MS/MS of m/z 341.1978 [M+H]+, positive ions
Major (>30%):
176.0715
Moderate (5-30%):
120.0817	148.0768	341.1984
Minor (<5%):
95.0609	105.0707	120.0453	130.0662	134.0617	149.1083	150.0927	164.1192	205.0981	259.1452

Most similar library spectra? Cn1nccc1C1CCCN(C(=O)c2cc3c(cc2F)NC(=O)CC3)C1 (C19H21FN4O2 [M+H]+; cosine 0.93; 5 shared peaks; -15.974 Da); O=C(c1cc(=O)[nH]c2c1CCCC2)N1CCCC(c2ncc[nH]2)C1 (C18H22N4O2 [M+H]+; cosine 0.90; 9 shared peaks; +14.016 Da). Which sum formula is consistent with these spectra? C19H24N4O2. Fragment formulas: 176.0715 C10H10NO2+, 148.0768 C9H10NO+, 120.0817 C8H10N+. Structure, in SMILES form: Cn1cc(C2CCCN(C(=O)c3cc(=O)[nH]c4c3CCCC4)C2)cn1. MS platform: Bruker timsTOF Pro 2. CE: 40 eV. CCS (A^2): 177.8.
